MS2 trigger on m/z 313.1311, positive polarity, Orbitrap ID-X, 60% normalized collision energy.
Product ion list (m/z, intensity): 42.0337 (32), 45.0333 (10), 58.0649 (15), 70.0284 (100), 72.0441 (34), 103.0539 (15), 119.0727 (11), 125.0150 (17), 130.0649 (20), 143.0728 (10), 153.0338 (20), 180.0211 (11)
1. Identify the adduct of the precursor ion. [M+H]+
2. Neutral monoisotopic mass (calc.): 312.1241
3. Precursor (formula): C15H22ClN2O3+
4. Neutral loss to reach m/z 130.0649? C6H14ClNO3
5. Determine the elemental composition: C15H21ClN2O3
6. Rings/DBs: 6
7. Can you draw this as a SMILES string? CC(COC)NC(=O)N1CCOC(c2ccc(Cl)cc2)C1
